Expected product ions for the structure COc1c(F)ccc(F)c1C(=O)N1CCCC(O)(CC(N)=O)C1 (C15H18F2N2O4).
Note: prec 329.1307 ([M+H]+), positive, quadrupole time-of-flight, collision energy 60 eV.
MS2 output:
# Tall (>30%)
156.002 [C7H2F2O2+] / 171.026 [C8H5F2O2+]
# Medium (5-30%)
95.030 / 128.008 [C6H2F2O+]
# Short (<5%)
100.013 [C5H2F2+] / 113.020 [C6H3F2+] / 115.036 [C6H5F2+]
CCS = 166.5
